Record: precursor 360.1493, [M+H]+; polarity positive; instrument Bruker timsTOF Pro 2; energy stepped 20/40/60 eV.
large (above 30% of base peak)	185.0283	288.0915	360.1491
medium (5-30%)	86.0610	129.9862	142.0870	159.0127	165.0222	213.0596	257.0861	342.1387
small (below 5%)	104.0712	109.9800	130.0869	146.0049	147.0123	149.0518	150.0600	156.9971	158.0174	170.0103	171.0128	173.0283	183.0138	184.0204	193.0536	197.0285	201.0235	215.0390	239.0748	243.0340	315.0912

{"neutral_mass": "359.1412", "precursor_ion": "C16H24ClFN3O3+", "fragments": "288.0915 C12H16ClFN3O2+; 185.0283 C8H7ClFN2+; 159.0127 C6H5ClFN2+", "formula": "C16H23ClFN3O3", "rdbe": "6", "groups": "amide, aniline nitrogen, pyridine, morpholine, aryl fluoride, aryl chloride", "smiles": "CN(C)C(=O)COCC1CN(c2ncc(Cl)cc2F)CC(C)(C)O1"}
